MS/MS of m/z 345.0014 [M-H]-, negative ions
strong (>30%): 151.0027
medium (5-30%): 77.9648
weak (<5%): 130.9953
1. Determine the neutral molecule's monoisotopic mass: 346.0093
2. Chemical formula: C12H11FN2O5S2
3. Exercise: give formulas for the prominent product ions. 151.0027 C8H4FS-, 77.9648 NO2S-
4. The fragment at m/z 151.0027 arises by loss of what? C4H6N2O5S
5. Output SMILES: NC(=O)CC(NS(=O)(=O)c1cc2cc(F)ccc2s1)C(=O)O
6. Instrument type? Bruker timsTOF Pro 2
7. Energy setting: 60 eV
8. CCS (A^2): 182.1
